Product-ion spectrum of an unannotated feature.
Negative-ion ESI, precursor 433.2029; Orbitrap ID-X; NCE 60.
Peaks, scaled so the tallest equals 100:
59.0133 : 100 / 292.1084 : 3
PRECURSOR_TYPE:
[M-H]-
exact_mass_neutral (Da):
434.2105
Give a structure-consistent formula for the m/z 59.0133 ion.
C2H3O2-
Determine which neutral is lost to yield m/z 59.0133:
C22H27FO4
Determine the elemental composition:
C24H31FO6
Functional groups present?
ester, ketone, alcohol, steroid-type tetracycle
Q: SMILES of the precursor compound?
CC(=O)OCC(=O)C1(O)C(C)CC2C3CCC4=CC(=O)C=CC4(C)C3(F)C(O)CC21C
Compound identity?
Dexamethasone acetate
